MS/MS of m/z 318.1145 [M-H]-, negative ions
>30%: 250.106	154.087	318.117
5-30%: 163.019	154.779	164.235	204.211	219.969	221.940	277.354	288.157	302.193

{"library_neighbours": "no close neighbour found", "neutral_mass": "319.1220", "candidate_formulas": "C14H23Cl2N3O (-0.1 ppm), C17H18FNO4 (-0.7 ppm), C12H21F4NO2S (-3.6 ppm); 46 CHNOPSFCl formulas within 10 ppm", "formula": "C17H18FNO4", "precursor_ion": "C17H17FNO4-", "fragments": "154.087 C8H12NO2-", "groups": "amide; alcohol; benzene ring; aryl fluoride", "smiles": "CC1CCCC1(O)CNC(=O)c1cc(=O)c2ccc(F)cc2o1", "instrument": "Bruker timsTOF Pro 2", "collision_energy": "stepped 20/40/60 eV", "ccs": "182.9"}
